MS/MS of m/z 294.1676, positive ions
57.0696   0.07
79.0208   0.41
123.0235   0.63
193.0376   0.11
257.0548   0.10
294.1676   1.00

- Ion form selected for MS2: [M+Na]+
- Formulas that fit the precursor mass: C14H25NO4 (+0.1 ppm), C15H21N5 (-4.9 ppm)
- Formula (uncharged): C14H25NO4
- Resolved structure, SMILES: CCOC(=O)C1CCN(C(=O)COC(C)CC)CC1
- MS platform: Orbitrap ID-X
- Energy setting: NCE 30%
